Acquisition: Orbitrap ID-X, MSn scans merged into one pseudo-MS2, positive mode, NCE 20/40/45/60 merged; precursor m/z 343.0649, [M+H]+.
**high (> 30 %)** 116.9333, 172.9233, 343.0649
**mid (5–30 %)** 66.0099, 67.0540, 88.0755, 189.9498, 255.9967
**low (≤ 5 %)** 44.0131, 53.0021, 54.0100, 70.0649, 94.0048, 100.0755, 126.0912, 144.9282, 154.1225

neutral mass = 342.0579
precursor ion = C14H20BrN2O3+
fragments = 172.9233 C5H2BrO2+, 116.9333 C3H2Br+, 66.0099 C4H2O+
formula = C14H19BrN2O3
rdbe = 6
groups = amide; tertiary amine; morpholine; furan; aryl bromide
smiles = c1(C(=O)NCC2(N3CCOCC3)CCC2)ccc(Br)o1
